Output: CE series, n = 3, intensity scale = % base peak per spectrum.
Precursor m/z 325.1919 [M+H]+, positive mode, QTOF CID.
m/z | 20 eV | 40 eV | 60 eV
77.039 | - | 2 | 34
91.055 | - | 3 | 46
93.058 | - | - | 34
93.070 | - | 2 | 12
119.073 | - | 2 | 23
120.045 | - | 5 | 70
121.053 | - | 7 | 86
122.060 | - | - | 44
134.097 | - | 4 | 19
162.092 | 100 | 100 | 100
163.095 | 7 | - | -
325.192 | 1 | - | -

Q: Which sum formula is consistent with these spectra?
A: C20H24N2O2
Q: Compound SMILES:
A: COc1cccc(C2(NC(=O)c3cc(C)n(C4CC4)c3C)CC2)c1
